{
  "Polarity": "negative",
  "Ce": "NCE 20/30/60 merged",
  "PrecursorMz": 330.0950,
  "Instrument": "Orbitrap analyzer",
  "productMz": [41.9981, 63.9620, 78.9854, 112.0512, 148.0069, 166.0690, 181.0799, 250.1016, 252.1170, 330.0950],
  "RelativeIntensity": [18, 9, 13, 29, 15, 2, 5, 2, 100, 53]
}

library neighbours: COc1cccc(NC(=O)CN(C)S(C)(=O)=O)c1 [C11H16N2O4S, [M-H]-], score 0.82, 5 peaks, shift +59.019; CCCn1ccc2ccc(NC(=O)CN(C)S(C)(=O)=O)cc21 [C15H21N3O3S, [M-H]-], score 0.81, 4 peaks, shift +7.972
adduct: [M-H]-
candidate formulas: C13H21N3O3S2 (-0.5 ppm), C9H17F3N5O3P (+0.5 ppm), C9H18FN3O9 (-1.3 ppm), C12H21Cl2F2N3O (-2.1 ppm); 33 CHNOPSFCl formulas within 5 ppm
formula: C13H21N3O3S2
precursor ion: C13H20N3O3S2-
smiles: CCC1CCc2nc(NC(=O)CN(C)S(C)(=O)=O)sc2C1
